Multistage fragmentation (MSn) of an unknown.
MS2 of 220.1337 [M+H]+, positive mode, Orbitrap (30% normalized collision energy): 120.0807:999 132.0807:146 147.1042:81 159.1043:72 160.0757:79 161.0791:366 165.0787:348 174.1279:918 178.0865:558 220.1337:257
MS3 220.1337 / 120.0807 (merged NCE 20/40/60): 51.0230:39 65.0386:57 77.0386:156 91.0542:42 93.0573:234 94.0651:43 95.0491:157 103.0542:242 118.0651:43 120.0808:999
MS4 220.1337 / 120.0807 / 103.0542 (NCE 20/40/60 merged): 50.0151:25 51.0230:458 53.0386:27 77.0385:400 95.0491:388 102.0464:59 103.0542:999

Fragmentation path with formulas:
C13H18NO2+, minus C5H8O2 gives C8H10N+, minus H3N gives C8H7+
formula: C13H17NO2
class: Phenylpropanoids and polyketides / Phenylpropanoic acids
smiles: C=C(C)CNc1ccc(C(C)C(=O)O)cc1
name: alminoprofen
